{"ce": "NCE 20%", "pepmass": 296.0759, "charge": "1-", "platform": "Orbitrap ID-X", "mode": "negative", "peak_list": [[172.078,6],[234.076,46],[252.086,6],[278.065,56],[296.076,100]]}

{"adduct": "[M-H]-", "formula": "C12H16BNO5S", "neutral_losses": "H2O (water) to 278.065; CO2 (carbon dioxide) to 252.086", "name": "Vaborbactam", "smiles": "O=C(O)CC1CCC(NC(=O)Cc2cccs2)B(O)O1"}
